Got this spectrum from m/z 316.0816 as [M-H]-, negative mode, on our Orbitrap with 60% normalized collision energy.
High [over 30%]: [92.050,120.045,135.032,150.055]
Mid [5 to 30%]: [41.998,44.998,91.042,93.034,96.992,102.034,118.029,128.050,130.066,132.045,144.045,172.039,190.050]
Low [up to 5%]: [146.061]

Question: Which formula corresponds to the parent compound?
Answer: C16H15NO6
Question: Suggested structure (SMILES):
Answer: COC(=O)c1ccccc1NC(=O)C1C2C=CC(O2)C1C(=O)O
